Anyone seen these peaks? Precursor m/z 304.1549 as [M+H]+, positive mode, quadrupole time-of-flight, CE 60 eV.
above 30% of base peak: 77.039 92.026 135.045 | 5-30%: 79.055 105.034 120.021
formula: C17H21NO4
smiles: COc1ccccc1C(=O)N1CCC(C(=O)O)C2CCCC21
